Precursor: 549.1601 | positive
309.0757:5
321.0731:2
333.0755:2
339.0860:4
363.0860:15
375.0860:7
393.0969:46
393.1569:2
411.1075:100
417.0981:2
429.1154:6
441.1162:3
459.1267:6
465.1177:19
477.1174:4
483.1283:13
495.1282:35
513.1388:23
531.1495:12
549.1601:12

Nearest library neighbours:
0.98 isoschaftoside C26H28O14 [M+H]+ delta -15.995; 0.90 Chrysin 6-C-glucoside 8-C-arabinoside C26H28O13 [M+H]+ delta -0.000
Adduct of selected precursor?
[M+H]+
neutral_monoisotopic_mass:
548.1530
Based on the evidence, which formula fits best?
C26H28O13
Identify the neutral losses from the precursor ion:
H2O (water) to 531.1495, H4O2 (two waters) to 513.1388
Name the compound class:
Phenylpropanoids and polyketides > Flavonoids
Which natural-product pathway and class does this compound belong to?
Shikimates and Phenylpropanoids; Flavonoids
Known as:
Chrysin 6-C-arabinoside 8-C-glucoside
Q: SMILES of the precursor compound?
O=c1cc(-c2ccccc2)oc2c(C3OC(CO)C(O)C(O)C3O)c(O)c(C3OCC(O)C(O)C3O)c(O)c12
Instrument:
Orbitrap ID-X
Which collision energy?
NCE 20%
